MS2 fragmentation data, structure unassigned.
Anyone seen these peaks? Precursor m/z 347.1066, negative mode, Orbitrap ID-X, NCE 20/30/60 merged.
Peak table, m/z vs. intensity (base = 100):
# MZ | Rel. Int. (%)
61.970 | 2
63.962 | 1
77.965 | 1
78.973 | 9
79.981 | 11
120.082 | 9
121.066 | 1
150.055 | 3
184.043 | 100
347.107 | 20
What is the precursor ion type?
[M-H]-
Identify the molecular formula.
C17H20N2O4S
Structure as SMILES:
Cc1ccc(C)c(S(=O)(=O)NCC(Cc2ccccn2)C(=O)O)c1
